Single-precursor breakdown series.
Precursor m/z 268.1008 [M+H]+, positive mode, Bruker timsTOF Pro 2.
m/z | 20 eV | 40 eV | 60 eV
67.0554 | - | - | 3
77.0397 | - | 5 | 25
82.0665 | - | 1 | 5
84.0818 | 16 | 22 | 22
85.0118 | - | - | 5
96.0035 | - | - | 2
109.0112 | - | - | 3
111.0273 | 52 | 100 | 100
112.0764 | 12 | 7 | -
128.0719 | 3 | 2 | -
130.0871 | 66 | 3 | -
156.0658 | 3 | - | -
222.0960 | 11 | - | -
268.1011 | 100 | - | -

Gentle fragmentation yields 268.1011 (C13H18NO3S+) as the main ion, while stronger fragmentation makes 111.0273 (C6H7S+) the main ion.
1. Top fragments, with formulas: 222.0960 C12H16NOS+, 130.0871 C6H12NO2+, 112.0764 C6H10NO+, 111.0273 C6H7S+, 84.0818 C5H10N+, 77.0397 C6H5+
2. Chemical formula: C13H17NO3S
3. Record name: 3-methyl-1-[2-(thiophen-2-yl)propanoyl]pyrrolidine-3-carboxylic acid
4. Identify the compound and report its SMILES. CC(C(=O)N1CCC(C)(C(=O)O)C1)c1cccs1
